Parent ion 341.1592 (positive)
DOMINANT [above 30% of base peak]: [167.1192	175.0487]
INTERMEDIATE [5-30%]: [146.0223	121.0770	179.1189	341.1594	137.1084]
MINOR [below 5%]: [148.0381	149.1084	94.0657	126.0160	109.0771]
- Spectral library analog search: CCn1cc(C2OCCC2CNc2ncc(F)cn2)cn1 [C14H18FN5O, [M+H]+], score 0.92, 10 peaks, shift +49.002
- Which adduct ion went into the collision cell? [M+H]+
- Formula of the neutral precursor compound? C16H19F3N4O
- Report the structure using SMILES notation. CCn1nccc1C1OCCC1CNc1cc(C(F)(F)F)ccn1
- Instrument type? Bruker timsTOF Pro 2
- Which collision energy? 20/40/60 eV combined
- CCS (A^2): 174.7
